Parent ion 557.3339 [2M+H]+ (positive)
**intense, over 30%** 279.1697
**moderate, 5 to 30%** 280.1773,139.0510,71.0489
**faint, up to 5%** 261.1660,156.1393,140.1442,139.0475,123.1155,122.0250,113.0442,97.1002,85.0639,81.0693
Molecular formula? C15H22N2O3. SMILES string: c1cc(C(=O)NC2CCCOC2CC(C)C)cc(=O)[nH]1. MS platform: Bruker timsTOF Pro 2. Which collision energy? 20/40/60 eV combined. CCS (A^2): 244.6.
